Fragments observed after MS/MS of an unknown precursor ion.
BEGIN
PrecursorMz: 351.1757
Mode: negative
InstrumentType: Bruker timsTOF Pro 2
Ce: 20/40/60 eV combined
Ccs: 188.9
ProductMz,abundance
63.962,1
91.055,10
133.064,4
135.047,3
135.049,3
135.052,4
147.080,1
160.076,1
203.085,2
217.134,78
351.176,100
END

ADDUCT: [M-H]-
NEUTRAL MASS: 352.1821
PRECURSOR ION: C18H27N2O3S-
FORMULA: C18H28N2O3S
GROUPS: amide, sulfonamide, benzene ring, piperidine
SMILES: Cc1ccccc1C(=O)NC1CCN(S(=O)(=O)CC(C)(C)C)CC1
